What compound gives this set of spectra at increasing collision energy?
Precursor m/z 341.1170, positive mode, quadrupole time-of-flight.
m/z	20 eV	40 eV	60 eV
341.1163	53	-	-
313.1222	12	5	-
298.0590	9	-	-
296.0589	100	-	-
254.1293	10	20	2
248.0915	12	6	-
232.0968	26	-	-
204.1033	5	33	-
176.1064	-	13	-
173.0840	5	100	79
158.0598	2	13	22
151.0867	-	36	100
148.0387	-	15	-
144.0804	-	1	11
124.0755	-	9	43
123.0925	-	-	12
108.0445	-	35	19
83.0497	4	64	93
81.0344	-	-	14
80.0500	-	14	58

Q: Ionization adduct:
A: [M+H-H2O]+
Q: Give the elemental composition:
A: C15H22N2O6S
Q: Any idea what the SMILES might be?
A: CN(C)S(=O)(=O)c1ccc(O)c(NC(=O)CC(C)(C)CC(=O)O)c1
